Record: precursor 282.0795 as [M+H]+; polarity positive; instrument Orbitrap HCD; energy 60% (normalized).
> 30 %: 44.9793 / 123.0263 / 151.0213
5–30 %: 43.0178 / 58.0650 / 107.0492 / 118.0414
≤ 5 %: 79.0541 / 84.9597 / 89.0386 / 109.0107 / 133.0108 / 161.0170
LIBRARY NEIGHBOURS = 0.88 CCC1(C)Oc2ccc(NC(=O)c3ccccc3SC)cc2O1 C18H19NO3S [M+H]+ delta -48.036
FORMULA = C13H15NO4S
FRAGMENTS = 151.0213 C8H7OS+, 123.0263 C7H7S+, 118.0414 C8H6O+, 107.0492 C7H7O+, 58.0650 C3H8N+, 44.9793 CHS+, 43.0178 C2H3O+
SMILES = CC(C)(NC(=O)C1CSc2ccccc2O1)C(=O)O
